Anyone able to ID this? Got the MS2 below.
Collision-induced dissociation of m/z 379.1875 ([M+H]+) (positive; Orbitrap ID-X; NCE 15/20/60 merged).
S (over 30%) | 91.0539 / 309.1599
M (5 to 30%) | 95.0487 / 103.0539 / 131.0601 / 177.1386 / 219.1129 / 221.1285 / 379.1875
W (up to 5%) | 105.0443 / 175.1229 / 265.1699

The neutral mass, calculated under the [M+H]+ assumption, is 379.1875 - 1.0073 = 378.1802 Da.
Within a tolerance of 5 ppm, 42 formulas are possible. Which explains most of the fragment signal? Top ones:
C20H22N6O2 -0.5 ppm, 100%
C11H24FN10O2P -0.8 ppm, 100%
C15H23ClN10 +1.7 ppm, 93%
C15H25F3N6S -3.0 ppm, 90%
C17H23FN6O3 -3.6 ppm, 100%
Parsimony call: C20H22N6O2 (-0.5 ppm, RDBE 13) beats C17H23FN6O3, which covers the fragments equally but needs more heteroatom kinds.
Which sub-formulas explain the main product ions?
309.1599 C19H21N2O2+, loss of CH2N4
265.1699 C18H21N2+, loss of C2H2N4O2
221.1285 C12H17N2O2+, loss of C8H6N4
219.1129 C12H15N2O2+, loss of C8H8N4
177.1386 C11H17N2+, loss of C9H6N4O2
175.1229 C11H15N2+, loss of C9H8N4O2
103.0539 C8H7+, loss of C12H16N6O2
91.0539 C7H7+, loss of C13H16N6O2; benzyl/tropylium
Fragments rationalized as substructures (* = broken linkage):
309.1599 *C(c1ccccc1)N1CCN(C(=O)OCc2ccccc2)CC1
221.1285 *N1CCN(C(=O)OCc2ccccc2)CC1
219.1129 *N1CCN(C(=O)OCc2ccccc2)CC1
177.1386 *C(c1ccccc1)N1CCN(*)CC1
Candidate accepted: O=C(OCc1ccccc1)N1CCN(C(c2ccccc2)c2nn[nH]n2)CC1, C20H22N6O2.
